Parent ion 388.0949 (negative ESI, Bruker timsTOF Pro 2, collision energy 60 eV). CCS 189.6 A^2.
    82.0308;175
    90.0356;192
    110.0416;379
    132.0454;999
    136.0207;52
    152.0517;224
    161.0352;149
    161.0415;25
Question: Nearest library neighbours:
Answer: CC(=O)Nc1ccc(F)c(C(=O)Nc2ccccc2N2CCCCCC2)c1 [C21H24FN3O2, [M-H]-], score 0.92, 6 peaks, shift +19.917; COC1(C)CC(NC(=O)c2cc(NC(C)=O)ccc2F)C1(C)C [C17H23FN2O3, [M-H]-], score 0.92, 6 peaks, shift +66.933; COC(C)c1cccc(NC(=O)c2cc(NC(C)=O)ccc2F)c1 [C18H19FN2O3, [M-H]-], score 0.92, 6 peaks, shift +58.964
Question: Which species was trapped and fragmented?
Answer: [M+HCOO]-
Question: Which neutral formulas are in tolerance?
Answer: C17H14FN3O4 (-0.4 ppm), C11H15FN7O3P (+2.6 ppm), C10H19F2N5O2S2 (+5.5 ppm), C11H21NO9S (+8.7 ppm); 84 CHNOPSFCl formulas within 10 ppm
Question: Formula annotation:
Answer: C17H14FN3O4
Question: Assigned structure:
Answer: c12ccc(NC(=O)c3cc(NC(C)=O)ccc3F)cc1oc(=O)n2C
